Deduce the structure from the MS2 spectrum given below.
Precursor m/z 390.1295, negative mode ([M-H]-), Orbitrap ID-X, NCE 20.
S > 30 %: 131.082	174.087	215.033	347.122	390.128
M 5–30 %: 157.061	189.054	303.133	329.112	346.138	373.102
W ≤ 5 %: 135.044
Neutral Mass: 391.1380
Precursor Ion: C18H20N3O7-
Neutral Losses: H3N (ammonia) to 373.102; CHNO (isocyanic acid) to 347.122
Formula: C18H21N3O7
Class: Carboxylic acids and derivatives / Amino acids, peptides, and analogues
Smiles: Cc1c(CC(=O)NC(CCCNC(N)=O)C(=O)O)c(=O)oc2cc(O)ccc12
Name: EiM07-20341
